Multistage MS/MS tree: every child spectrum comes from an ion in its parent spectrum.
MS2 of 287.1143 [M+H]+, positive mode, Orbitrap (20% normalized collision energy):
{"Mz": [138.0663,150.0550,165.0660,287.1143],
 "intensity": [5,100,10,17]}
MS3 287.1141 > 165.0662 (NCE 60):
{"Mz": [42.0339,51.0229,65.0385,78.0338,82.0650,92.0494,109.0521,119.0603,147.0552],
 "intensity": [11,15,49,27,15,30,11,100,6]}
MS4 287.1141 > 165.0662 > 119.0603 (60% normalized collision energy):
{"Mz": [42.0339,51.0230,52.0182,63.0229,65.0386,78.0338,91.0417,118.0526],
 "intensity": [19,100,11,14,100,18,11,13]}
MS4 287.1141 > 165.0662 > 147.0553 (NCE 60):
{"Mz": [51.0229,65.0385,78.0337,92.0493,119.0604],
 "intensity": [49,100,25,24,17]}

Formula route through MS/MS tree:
C14H15N4O3+ -(C6H6N2O)-> C8H9N2O2+ -(CH2O2)-> C7H7N2+
C14H15N4O3+ -(C6H6N2O)-> C8H9N2O2+ -(H2O)-> C8H7N2O+
Q: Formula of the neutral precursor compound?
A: C14H14N4O3
Q: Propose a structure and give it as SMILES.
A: Cc1ncc(CO)c(C=NNC(=O)c2ccncc2)c1O
Q: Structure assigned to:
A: Pyridoxal isonicotinoyl hydrazone
